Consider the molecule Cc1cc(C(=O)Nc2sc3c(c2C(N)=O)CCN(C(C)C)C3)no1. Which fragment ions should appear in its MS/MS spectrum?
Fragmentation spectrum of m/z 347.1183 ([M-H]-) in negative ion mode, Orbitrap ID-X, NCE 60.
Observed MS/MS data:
> 30 %: 41.998 [CNO-]	150.002 [C7H4NOS-]	191.029 [C9H7N2OS-]. 5–30 %: 41.003	90.035	125.036 [C5H5N2O2-]	151.010 [C7H5NOS-]	193.008 [C8H5N2O2S-]. ≤ 5 %: 65.998 [C3NO-]	82.030 [C4H4NO-]	177.013 [C8H5N2OS-]	215.029 [C11H7N2OS-]	221.076 [C11H13N2OS-].
